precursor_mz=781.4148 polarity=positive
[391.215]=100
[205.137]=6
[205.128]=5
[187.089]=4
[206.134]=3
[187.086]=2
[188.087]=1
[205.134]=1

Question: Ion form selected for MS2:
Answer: [2M+H]+
Question: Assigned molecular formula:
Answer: C23H26N4O2
Question: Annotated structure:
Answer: CCN(C(=O)CCc1nc2c(C)cccc2[nH]1)C1CCN(c2ccccc2)C1=O
Question: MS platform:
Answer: Bruker timsTOF Pro 2
Question: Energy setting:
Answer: 40 eV
Question: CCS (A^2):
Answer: 267.1
